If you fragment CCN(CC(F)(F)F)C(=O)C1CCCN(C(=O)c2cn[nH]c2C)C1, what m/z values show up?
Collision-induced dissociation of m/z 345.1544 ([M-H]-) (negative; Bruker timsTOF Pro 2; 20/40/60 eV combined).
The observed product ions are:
Ion m/z,Int.,assignment
81.046,15,C4H5N2-
83.051,3,C5H7O-
97.046,13,
106.042,3,
110.060,3,C6H8NO-
124.052,2,C5H6N3O-
136.051,4,C6H6N3O-
168.083,3,C9H11FNO-
177.103,4,C10H13N2O-
218.095,13,C11H12N3O2-
285.136,12,C15H17N4O2-
305.142,15,C15H18FN4O2-
325.148,75,C15H19F2N4O2-
345.155,100,C15H20F3N4O2-
Collision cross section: 173.8
